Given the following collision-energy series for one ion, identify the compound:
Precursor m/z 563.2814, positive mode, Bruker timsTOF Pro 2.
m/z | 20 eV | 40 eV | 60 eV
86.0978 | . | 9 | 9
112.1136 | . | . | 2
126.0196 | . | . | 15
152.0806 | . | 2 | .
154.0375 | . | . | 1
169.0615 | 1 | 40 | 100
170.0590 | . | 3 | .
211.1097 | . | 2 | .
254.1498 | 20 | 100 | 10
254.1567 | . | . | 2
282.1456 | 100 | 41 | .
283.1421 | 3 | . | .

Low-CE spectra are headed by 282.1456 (C13H20N3O4+); high-CE spectra are headed by 169.0615 (C7H9N2O3+).
Q: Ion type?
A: [2M+H]+
Q: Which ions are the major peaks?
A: 282.1456 C13H20N3O4+, 254.1498 C12H20N3O3+, 169.0615 C7H9N2O3+, 126.0196 C5H4NO3+
Q: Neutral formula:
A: C13H19N3O4
Q: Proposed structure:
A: COc1cc(C(=O)N2CCNC(=O)C2CC(C)C)on1
